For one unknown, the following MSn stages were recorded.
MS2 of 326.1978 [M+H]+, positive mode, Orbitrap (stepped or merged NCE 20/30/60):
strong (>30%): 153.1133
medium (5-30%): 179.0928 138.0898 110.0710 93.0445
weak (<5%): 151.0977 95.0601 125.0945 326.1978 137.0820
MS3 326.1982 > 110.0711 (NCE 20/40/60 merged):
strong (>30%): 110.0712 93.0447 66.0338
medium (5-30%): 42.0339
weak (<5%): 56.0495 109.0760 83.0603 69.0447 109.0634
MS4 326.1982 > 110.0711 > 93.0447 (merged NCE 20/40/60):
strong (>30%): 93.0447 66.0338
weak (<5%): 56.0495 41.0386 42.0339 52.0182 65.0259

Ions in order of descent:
C18H24N5O+ -(C13H16N2O)-> C5H8N3+ -(H3N)-> C5H5N2+
FORMULA: C18H23N5O
SMILES: Cc1cc(NC(=O)NC2Cc3ccccc3C2C)c(N(C)C)nn1
